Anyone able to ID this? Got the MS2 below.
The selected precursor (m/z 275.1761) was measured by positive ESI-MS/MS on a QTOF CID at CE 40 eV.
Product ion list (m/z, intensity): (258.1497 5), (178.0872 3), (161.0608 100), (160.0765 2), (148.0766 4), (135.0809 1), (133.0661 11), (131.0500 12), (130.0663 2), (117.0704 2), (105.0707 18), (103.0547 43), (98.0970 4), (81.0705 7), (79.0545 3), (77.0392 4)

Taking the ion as [M+H]+, the neutral mass is 275.1761 - 1.0073 = 274.1688 Da.
Formula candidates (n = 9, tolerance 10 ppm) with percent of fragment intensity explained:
C9H22N8S 0.0 ppm, 63%
C13H23FN2O3 -1.6 ppm, 6%
C16H22N2O2 +2.5 ppm, 100%
C11H23ClN6 +5.7 ppm, 23%
C9H19FN8O +8.2 ppm, 20%
Scoring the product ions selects C16H22N2O2 (mass error +2.5 ppm, RDBE 7).
Assigned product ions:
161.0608 C10H9O2+, loss of C6H14N2
133.0661 C9H9O+, loss of C7H14N2O
131.0500 C9H7O+, loss of C7H16N2O
105.0707 C8H9+, loss of C8H14N2O2
103.0547 C8H7+, loss of C8H16N2O2
Rough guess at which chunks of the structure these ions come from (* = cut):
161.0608 *C(=O)c1cccc2c1CCOC2
133.0661 *c1cccc2c1CCOC2
131.0500 *c1cccc2c1CCOC2
The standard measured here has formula C16H22N2O2 and structure C1OCCc2c1cccc2C(=O)NC1(CN)CCCC1.
